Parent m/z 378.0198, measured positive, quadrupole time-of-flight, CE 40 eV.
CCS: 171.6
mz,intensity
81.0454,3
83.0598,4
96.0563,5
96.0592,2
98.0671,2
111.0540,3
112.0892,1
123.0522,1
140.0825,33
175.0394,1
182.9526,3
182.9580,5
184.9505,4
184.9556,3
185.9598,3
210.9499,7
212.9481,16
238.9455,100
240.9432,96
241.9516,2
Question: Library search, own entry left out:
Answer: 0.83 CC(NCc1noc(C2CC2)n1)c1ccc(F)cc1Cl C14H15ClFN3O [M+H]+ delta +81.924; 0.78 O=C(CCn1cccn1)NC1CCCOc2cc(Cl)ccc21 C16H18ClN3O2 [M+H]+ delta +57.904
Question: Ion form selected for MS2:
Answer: [M+H]+
Question: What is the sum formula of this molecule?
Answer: C14H12BrN5O3
Question: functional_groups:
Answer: lactam, benzene ring, imidazole, aryl bromide
Question: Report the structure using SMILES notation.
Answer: O=C1CCC(c2noc(-c3cc(Br)cc4[nH]c(=O)[nH]c34)n2)CN1
